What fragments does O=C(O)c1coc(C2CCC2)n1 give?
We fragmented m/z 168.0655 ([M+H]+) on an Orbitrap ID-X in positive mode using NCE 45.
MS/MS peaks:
mass = { 41.0384,53.0383,55.0540,65.0383,67.0539,94.0648,122.0598,140.0341,168.0655 };
RelativeIntensity = { 4,3,100,9,65,11,12,13,33 };
